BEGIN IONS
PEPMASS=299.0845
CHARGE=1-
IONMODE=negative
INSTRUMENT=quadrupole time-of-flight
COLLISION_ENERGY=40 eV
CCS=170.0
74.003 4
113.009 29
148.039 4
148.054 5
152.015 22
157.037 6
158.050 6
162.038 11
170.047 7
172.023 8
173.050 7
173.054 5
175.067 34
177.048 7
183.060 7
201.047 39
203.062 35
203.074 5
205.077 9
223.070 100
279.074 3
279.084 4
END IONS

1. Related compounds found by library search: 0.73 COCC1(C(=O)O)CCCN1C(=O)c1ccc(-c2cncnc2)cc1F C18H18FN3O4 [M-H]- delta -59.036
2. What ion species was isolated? [M-H]-
3. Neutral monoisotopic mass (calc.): 300.0922
4. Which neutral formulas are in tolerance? C13H14F2N2O4 (-1.3 ppm), C16H13FN2O3 (+2.5 ppm), C14H13ClN6 (+9.2 ppm); 50 CHNOPSFCl formulas within 10 ppm
5. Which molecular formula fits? C13H14F2N2O4
6. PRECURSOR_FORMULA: C13H13F2N2O4-
7. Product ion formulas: 223.070 C11H9F2N2O-, 203.062 C11H8FN2O-, 201.047 C11H6FN2O-
8. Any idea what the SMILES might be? COCC1(C(=O)O)CCCN1C(=O)c1ncc(F)cc1F
9. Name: 1-(3,5-difluoropyridine-2-carbonyl)-2-(methoxymethyl)pyrrolidine-2-carboxylic acid
